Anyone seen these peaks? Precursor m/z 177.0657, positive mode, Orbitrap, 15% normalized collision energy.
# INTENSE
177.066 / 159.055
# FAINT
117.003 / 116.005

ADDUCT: [M+H]+
FORMULA: C9H8N2O2
FRAGMENTS: 159.055 C9H7N2O+
SMILES: O=C(O)c1nc(C)n2ccccc12
